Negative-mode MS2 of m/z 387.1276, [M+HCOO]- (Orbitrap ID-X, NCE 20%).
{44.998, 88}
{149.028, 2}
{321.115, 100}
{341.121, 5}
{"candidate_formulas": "C12H24ClFN4O2S (+0.4 ppm), C18H16F2N4O (+0.5 ppm), C13H22N6OS2 (-0.7 ppm), C10H23N4O7P (-3.0 ppm), C15H29Cl2O2P (+3.4 ppm); 34 CHNOPSFCl formulas within 5 ppm", "formula": "C18H16F2N4O", "smiles": "Cn1cc(-c2cc(CNC(=O)Cc3ccc(F)cc3F)ccn2)cn1"}
